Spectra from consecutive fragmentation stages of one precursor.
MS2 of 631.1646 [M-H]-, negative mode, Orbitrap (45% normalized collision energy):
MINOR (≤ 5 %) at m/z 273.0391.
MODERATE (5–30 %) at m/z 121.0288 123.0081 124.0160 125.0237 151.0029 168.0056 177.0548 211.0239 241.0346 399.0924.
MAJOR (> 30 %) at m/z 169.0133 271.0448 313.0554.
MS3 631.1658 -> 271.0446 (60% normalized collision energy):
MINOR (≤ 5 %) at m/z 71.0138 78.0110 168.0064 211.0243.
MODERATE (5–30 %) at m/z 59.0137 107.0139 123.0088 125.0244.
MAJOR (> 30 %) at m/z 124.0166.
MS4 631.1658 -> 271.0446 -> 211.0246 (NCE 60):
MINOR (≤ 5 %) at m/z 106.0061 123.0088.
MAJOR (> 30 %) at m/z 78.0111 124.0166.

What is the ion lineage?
C30H31O15- -(C19H20O7)-> C11H11O8- -(C2H4O2)-> C9H7O6-
1. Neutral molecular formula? C30H32O15
2. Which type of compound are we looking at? Lipids and lipid-like molecules > Prenol lipids
3. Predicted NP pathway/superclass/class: Terpenoids / Monoterpenoids
4. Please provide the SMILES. CC12CC3(O)OC(O1)C1(COC(=O)c4ccccc4)C3CC21OC1OC(COC(=O)c2cc(O)c(O)c(O)c2)C(O)C(O)C1O
5. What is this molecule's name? galloylpaeoniflorin
6. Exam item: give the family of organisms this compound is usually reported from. Paeoniaceae
